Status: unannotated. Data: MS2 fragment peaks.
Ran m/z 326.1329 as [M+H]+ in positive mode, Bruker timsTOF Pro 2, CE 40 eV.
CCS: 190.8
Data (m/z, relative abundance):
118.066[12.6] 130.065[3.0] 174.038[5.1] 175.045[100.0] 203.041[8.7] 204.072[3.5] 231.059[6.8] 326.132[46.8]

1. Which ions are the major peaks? 231.059 C12H11N2OS+, 203.041 C11H9NOS+, 175.045 C10H9NS+
2. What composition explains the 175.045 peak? C10H9NS+
3. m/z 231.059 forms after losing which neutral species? C6H9N
4. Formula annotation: C18H19N3OS
5. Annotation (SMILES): Cc1cnccc1-c1ccc(C(=O)NCC2(C#N)CCCC2)s1
